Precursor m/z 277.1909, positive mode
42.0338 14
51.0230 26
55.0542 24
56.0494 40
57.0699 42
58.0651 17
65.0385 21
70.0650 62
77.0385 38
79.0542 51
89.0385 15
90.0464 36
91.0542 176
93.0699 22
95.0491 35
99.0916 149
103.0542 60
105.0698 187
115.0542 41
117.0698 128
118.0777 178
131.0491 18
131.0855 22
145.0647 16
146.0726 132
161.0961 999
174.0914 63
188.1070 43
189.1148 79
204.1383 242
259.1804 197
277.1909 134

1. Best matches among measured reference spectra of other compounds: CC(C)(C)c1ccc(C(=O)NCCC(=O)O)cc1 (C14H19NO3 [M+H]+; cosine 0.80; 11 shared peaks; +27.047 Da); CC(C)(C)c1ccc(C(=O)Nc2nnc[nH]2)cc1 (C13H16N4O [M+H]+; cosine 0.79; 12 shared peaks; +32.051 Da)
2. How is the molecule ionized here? [M+H]+
3. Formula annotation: C16H24N2O2
4. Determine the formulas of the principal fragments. 259.1804 C16H23N2O+; 204.1383 C13H18NO+; 161.0961 C11H13O+; 118.0777 C9H10+; 99.0916 C5H11N2+
5. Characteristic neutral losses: H2O (water) to 259.1804
6. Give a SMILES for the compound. CC(C)(C)c1ccc(C(=O)N2CCNCC(O)C2)cc1
7. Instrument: Orbitrap ID-X, MSn scans merged into one pseudo-MS2
8. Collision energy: stepped or merged NCE 20/30/40/60
